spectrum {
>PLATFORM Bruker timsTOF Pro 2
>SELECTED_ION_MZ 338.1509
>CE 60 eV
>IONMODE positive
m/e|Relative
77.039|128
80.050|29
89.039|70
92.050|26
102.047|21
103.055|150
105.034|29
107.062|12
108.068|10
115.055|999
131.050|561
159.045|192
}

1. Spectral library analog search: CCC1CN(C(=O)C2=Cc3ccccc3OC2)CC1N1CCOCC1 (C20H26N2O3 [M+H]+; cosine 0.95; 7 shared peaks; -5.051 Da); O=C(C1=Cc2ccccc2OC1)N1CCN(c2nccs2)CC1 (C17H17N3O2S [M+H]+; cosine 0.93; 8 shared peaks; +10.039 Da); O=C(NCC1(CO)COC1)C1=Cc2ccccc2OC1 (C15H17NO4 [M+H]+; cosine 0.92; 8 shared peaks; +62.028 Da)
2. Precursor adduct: [M+H]+
3. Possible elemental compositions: C13H25Cl2N5O (0.0 ppm), C19H19N3O3 (+2.9 ppm), C12H24FN5OS2 (+8.9 ppm), C9H23N9OS2 (-9.1 ppm), C12H24N3O6P (+9.9 ppm); 49 CHNOPSFCl formulas within 10 ppm
4. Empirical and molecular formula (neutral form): C19H19N3O3
5. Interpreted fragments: 159.045 C10H7O2+, 131.050 C9H7O+, 115.055 C9H7+, 103.055 C8H7+, 77.039 C6H5+
6. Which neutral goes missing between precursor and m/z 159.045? C9H13N3O
7. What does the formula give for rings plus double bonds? 12
8. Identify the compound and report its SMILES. c1cccc2c1C=C(C(=O)NCCC(=O)NCc1ccncc1)CO2
